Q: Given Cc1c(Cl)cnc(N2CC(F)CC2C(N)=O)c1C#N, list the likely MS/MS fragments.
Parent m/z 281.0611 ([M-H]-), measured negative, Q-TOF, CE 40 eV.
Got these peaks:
166.018 / 100%; 218.050 / 59%; 216.033 / 47%; 182.073 / 19%; 191.038 / 17%; 180.057 / 11%; 190.019 / 10%; 130.041 / 8%; 218.012 / 7%; 178.017 / 6%; 103.030 / 5%; 129.033 / 5%; 206.013 / 5%; 192.033 / 5%; 176.004 / 4%; 153.032 / 4%
CCS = 157.6
